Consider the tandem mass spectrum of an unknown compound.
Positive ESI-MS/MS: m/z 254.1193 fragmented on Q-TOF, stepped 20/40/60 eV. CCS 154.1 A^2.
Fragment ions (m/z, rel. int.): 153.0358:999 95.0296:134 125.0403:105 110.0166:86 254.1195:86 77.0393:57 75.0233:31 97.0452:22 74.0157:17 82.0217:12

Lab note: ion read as [M+H]+, so M = 254.1193 - 1.0073 = 253.1120 Da.
15 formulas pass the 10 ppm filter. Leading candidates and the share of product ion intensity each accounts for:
C6H16FN7OS -0.3 ppm, 83%
C13H16FNO3 +2.4 ppm, 100%
C9H15N7S +4.2 ppm, 83%
C13H19NO2S -6.4 ppm, 83%
C6H13F2N7O2 +8.5 ppm, 89%
Given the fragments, C13H16FNO3 is the most plausible formula (+2.4 ppm; RDBE 6).
With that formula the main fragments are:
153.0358 C8H6FO2+, loss of C5H11NO
125.0403 C7H6FO+, loss of C6H11NO2
110.0166 C6H3FO+, loss of C7H14NO2
95.0296 C6H4F+, loss of C7H13NO3
75.0233 C6H3+, loss of C7H14FNO3
Best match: COc1ccc(C(=O)NCC2CCCO2)cc1F [C13H16FNO3]
